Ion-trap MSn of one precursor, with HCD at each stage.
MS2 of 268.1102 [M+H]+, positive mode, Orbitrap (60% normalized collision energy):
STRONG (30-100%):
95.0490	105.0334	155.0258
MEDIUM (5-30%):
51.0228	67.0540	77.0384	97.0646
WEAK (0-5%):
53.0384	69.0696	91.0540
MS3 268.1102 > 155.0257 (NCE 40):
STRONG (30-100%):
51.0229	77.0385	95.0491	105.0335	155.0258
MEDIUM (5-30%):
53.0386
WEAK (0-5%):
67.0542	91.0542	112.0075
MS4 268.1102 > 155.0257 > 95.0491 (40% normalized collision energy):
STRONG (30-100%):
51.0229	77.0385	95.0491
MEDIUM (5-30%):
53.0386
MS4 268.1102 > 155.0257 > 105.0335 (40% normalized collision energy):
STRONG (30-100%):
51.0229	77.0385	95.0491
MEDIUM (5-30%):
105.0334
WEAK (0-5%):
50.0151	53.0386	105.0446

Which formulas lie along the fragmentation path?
C14H19ClNO2+ -(C6H11NO)-> C8H8ClO+ -(C2HCl)-> C6H7O+
C14H19ClNO2+ -(C6H11NO)-> C8H8ClO+ -(CH3Cl)-> C7H5O+
formula	C14H18ClNO2
smiles	COc1ccc(CNC(=O)C2CC2(C)C)cc1Cl
